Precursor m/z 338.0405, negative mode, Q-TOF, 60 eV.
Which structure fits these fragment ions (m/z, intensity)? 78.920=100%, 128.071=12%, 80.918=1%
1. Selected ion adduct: [M-H]-
2. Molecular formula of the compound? C15H18BrNO3
3. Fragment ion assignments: 128.071 C6H10NO2-, 78.920 Br-
4. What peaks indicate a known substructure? 78.920 = bromide
5. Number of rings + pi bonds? 7
6. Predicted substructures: carboxylic acid, amide, benzene ring, pyrrolidine, aryl bromide
7. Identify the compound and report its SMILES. CC1(C(=O)O)CCN(C(=O)CCc2ccccc2Br)C1
8. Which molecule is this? 1-[3-(2-bromophenyl)propanoyl]-3-methylpyrrolidine-3-carboxylic acid
